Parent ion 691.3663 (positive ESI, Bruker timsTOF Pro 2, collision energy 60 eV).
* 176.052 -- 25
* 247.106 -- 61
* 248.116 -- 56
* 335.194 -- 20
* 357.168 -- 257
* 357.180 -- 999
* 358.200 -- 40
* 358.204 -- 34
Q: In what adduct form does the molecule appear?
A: [2M+Na]+
Q: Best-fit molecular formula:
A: C18H26N2O4
Q: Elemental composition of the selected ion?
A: C36H52N4NaO8+
Q: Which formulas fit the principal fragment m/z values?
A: 247.106 C11H16N2NaO3+
Q: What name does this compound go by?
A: 1-[4-(1,3-dioxaindane-4-carbonyl)piperazin-1-yl]-3,3-dimethylbutan-2-ol
Q: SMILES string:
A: CC(C)(C)C(O)CN1CCN(C(=O)c2cccc3c2OCO3)CC1
